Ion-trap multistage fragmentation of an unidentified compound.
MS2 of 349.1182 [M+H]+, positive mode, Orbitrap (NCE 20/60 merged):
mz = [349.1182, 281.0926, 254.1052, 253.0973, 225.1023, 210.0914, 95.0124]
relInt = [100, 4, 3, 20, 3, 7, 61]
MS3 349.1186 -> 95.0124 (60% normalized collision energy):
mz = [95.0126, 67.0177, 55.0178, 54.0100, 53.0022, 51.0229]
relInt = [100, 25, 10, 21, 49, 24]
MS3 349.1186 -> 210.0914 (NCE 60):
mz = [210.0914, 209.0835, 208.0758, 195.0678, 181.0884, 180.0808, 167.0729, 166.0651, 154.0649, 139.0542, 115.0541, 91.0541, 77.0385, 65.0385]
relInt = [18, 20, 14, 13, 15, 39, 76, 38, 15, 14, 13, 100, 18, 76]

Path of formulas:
C20H17N2O4+ -(C15H14N2O2)-> C5H3O2+
C20H17N2O4+ -(C6H5NO3)-> C14H12NO+
1. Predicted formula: C20H16N2O4
2. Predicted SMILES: Cc1cc(C)c2oc(-c3cc(NC(=O)c4ccco4)ccc3O)nc2c1
